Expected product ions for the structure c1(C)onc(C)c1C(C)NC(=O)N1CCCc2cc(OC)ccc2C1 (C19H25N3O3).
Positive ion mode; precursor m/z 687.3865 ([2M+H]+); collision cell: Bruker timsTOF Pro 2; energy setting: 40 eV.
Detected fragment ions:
344.197 29 C19H26N3O3+
247.145 68 C14H19N2O2+
221.129 6 C12H17N2O2+
204.102 100 C12H14NO2+
161.097 3 C11H13O+
135.081 7 C9H11O+
124.077 2 C7H10NO+
